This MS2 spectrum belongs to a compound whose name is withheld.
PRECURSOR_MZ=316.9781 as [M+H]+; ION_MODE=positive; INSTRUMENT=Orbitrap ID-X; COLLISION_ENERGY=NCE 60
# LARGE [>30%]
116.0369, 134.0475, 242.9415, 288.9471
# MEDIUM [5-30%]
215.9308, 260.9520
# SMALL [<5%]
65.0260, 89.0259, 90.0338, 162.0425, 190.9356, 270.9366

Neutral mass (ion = [M+H]+): 316.9781 - 1.0073 = 315.9708 Da.
Allowing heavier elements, C10H9IN2O2 fits at -0.2 ppm (RDBE 7).
With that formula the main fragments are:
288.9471 C8H6IN2O2+, loss of ethylene (C2H4)
270.9366 C8H4IN2O+, loss of ethanol (C2H6O)
260.9520 C7H6IN2O+, loss of C3H4O
242.9415 C7H4IN2+, loss of C3H6O2
134.0475 C7H6N2O+, loss of C3H4IO
116.0369 C7H4N2+, loss of C3H6IO2
Portions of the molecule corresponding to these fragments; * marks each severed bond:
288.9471 *OC(=O)c1cccn2c(I)cnc12
270.9366 *C(=O)c1cccn2c(I)cnc12
242.9415 *c1cccn2c(I)cnc12
116.0369 *c1cccn2c(*)cnc12
The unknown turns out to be ethyl 3-iodoimidazo[1,2-a]pyridine-8-carboxylate; its formula is C10H9IN2O2 and its SMILES is CCOC(=O)c1cccn2c(I)cnc12.
